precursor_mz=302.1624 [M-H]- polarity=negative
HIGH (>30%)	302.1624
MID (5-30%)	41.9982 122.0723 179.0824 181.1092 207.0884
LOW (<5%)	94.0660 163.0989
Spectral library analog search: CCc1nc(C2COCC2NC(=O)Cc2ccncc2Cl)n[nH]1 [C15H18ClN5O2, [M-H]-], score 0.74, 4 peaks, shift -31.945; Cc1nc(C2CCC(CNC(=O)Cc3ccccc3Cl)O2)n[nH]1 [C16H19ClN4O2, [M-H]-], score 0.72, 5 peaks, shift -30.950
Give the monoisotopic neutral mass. 303.1695
Neutral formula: C15H21N5O2
What's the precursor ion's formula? C15H20N5O2-
Which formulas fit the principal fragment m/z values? 207.0884 C9H11N4O2-; 179.0824 C9H11N2O2-; 122.0723 C6H8N3-
Please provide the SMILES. Cc1cc(C)c(C(=O)NCC2CCC(c3n[nH]c(C)n3)O2)[nH]1
Which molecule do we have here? 3,5-dimethyl-N-{[(2R,5S)-5-(3-methyl-1H-1,2,4-triazol-5-yl)oxolan-2-yl]methyl}-1H-pyrrole-2-carboxamide
Which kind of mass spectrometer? Orbitrap ID-X
Collision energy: 20% (normalized)
